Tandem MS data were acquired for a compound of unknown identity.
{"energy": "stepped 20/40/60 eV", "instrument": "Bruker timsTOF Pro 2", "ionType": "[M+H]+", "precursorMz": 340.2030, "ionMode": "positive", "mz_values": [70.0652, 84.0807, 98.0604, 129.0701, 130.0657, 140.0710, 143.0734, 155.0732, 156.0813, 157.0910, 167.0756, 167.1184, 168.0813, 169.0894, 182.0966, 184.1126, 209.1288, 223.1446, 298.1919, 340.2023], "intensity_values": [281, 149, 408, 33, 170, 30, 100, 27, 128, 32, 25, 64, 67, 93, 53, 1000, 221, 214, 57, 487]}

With [M+H]+ as the ion type, we get M = 340.2030 - 1.0073 = 339.1957.
10 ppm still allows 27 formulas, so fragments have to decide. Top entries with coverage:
C11H27FN7O2P +2.8 ppm, 87%
C20H25N3O2 +3.1 ppm, 98%
C10H23F2N9O2 +4.3 ppm, 90%
C13H22FN9O +7.6 ppm, 94%
Of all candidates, C20H25N3O2 explains the product ions best (+3.1 ppm, RDBE 10).
Top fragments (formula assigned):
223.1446 C12H19N2O2+, loss of C8H7N
209.1288 C11H17N2O2+, loss of C9H9N
184.1126 C13H14N+, loss of C7H12N2O2
130.0657 C9H8N+, loss of C11H18N2O2
98.0604 C5H8NO+, loss of C15H18N2O
84.0807 C5H10N+, loss of C15H16N2O2; tetrahydropyridinium (piperidine type)
70.0652 C4H8N+, loss of C16H18N2O2; pyrrolinium (proline/pyrrolidine immonium)
Annotation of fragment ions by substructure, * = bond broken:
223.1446 *C1CCCCN1C(=O)C1CCN(C(C)=O)C1
184.1126 *CCCCC(*)c1cc2ccccc2[nH]1
130.0657 *C(*)c1cc2ccccc2[nH]1
84.0807 *C1CCCCN1*
ID: O=C(C)N1CCC(C(=O)N2CCCCC2c2cc3ccccc3[nH]2)C1  FORMULA: C20H25N3O2
This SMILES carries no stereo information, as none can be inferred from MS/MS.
